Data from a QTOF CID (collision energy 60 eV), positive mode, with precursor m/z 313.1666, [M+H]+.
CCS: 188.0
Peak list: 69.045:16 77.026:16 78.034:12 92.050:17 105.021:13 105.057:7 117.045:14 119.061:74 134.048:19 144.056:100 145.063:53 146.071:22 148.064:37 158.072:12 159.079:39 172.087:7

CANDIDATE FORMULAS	C11H26Cl2N6 (-0.9 ppm), C17H20N4O2 (+2.2 ppm), C15H25N2O3P (-3.1 ppm), C13H28O6S (-4.3 ppm), C16H24O6 (+6.5 ppm); 31 CHNOPSFCl formulas within 10 ppm
FORMULA	C17H20N4O2
GROUPS	amide, pyridine, morpholine, imidazole
SMILES	C1CC1C1(C)COCCN1C(=O)c1cc(-n2ccnc2)ccn1
